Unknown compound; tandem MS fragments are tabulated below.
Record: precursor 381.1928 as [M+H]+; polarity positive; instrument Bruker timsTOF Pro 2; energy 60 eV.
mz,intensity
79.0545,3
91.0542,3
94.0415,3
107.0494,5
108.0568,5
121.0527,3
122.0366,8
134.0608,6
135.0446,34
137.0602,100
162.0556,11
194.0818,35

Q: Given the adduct [M+H]+, what is the neutral mass? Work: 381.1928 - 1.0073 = 380.1855 Da.
At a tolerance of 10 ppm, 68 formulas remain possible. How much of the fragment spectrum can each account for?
C14H24N10OS 0.0 ppm, 100%
C18H25FN4O4 -1.2 ppm, 100%
C21H24N4O3 +1.8 ppm, 100%
Coverage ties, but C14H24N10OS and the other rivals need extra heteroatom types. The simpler C21H24N4O3 is right (+1.8 ppm; RDBE 12).
Interpreting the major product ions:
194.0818 C10H12NO3+, loss of C11H13N3
162.0556 C9H8NO2+, loss of C12H17N3O
137.0602 C8H9O2+, loss of C13H16N4O
135.0446 C8H7O2+, loss of C13H18N4O
134.0608 C8H8NO+, loss of C13H17N3O2
107.0494 C7H7O+, loss of C14H18N4O2; hydroxybenzyl
Fragment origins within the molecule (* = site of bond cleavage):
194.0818 *Cc1ccc(OC)c(OCC(N)=O)c1
162.0556 *Cc1ccc(*)c(OCC(N)=O)c1
107.0494 *c1ccc(OC)c(*)c1
Correct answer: COc1ccc(CN2CCCC2c2nc3ccccc3[nH]2)cc1OCC(N)=O with formula C21H24N4O3
